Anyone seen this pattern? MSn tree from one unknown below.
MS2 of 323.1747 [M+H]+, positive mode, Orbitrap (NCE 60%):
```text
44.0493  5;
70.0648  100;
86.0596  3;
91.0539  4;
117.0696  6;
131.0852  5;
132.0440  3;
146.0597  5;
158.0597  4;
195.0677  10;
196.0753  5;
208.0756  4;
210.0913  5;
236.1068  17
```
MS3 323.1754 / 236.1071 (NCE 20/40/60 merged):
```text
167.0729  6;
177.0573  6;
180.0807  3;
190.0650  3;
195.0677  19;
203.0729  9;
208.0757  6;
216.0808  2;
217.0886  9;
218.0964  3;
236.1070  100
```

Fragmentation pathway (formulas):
C20H23N2O2+, minus C4H9NO gives C16H14NO+
Q: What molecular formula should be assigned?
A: C20H22N2O2
Q: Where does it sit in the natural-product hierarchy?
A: Alkaloids > Tryptophan alkaloids
Q: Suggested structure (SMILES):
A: C=CC12CN(C)C3C4COC(CC41)C1(C(=O)Nc4ccccc41)C32
Q: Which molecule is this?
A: Gelsemine
